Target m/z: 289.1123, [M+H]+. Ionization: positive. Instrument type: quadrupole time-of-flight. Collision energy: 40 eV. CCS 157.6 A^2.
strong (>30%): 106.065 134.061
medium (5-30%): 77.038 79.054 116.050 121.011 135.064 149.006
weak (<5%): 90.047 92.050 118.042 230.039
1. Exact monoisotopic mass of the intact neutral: 288.1045
2. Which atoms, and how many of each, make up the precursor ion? C14H17N4OS+
3. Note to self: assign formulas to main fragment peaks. 149.006 C8H5OS+; 134.061 C8H8NO+; 106.065 C7H8N+
4. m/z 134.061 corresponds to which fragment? C8H8NO+
5. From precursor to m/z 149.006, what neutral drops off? C6H12N4
6. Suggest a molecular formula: C14H16N4OS
7. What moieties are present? amide, thioether, benzene ring
8. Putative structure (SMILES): C=CCn1c(C)nnc1SCc1cccc(C(N)=O)c1
